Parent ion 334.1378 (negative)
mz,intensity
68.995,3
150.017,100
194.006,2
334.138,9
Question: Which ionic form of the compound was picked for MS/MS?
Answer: [M-H]-
Question: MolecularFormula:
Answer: C14H20F3N3O3
Question: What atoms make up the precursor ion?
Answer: C14H19F3N3O3-
Question: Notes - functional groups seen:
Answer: amide, tertiary amine, morpholine, trifluoromethyl
Question: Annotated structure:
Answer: Cc1noc(C(F)(F)F)c1C(=O)NCC(C)(C)N1CCOCC1
Question: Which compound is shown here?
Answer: 3-methyl-N-[2-methyl-2-(morpholin-4-yl)propyl]-5-(trifluoromethyl)-1,2-oxazole-4-carboxamide
Question: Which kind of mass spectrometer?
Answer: Orbitrap ID-X
Question: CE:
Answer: 20% (normalized)
